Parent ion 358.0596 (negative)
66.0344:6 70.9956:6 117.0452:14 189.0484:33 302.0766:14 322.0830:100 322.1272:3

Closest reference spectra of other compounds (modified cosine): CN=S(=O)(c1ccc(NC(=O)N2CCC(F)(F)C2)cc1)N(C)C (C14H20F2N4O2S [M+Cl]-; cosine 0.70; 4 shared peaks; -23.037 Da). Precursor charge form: [M+Cl]-. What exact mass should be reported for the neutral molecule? 323.0904. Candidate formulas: C15H15F2N3OS (-0.6 ppm), C17H13N3O4 (-1.3 ppm), C10H10F5N7 (-4.9 ppm); 32 CHNOPSFCl formulas within 5 ppm. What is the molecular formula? C15H15F2N3OS. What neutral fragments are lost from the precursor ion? ClH (hydrogen chloride) to 322.0830. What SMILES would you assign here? Cc1csc(-c2ccc(NC(=O)N3CCC(F)(F)C3)cc2)n1. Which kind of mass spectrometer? Orbitrap ID-X. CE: stepped or merged NCE 15/20/60.
